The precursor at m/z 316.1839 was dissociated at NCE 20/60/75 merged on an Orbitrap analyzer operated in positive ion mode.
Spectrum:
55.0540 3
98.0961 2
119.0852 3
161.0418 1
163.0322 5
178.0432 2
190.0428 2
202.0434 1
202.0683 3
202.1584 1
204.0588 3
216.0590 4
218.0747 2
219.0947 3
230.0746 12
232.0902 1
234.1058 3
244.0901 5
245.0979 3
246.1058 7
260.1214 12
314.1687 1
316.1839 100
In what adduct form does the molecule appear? [M+H]+. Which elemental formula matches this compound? C18H25N3S. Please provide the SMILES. CCC1CCc2c(sc3ncnc(N4CCC(C)CC4)c23)C1.
